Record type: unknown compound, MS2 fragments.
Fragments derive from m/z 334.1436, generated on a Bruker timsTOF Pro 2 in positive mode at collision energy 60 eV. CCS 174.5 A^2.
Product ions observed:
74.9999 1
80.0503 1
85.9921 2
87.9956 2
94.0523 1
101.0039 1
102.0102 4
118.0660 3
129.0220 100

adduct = [M+H]+
formula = C16H20ClN5O
smiles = CN1C(=O)CC(CNCc2c(Cl)cnn2C)C1c1cccnc1
name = (4S,5R)-4-({[(4-chloro-1-methyl-1H-pyrazol-5-yl)methyl]amino}methyl)-1-methyl-5-(pyridin-3-yl)pyrrolidin-2-one
